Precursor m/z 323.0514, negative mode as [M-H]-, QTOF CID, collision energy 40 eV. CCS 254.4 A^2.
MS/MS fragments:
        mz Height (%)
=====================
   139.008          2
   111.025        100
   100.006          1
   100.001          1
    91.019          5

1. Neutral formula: C14H13FN2O4S
2. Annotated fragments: 111.025 C6H4FO-, 91.019 C6H3O-
3. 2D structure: Cc1nc(COc2ccc(F)cc2)sc1C(=O)NCC(=O)O
4. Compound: 2-({2-[(4-fluorophenoxy)methyl]-4-methyl-1,3-thiazol-5-yl}formamido)acetic acid
